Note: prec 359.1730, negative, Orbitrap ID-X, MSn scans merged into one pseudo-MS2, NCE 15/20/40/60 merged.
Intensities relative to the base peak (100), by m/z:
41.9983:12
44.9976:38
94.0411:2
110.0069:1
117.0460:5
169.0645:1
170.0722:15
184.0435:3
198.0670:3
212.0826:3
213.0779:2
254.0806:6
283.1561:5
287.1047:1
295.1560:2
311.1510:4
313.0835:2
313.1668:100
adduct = [M+HCOO]-
neutral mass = 314.1743
formula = C17H22N4O2
diagnostic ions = 41.9983 = cyanate
smiles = n1cccnc1Nc1cccc(C(=O)NC(CO)C(C)CC)c1
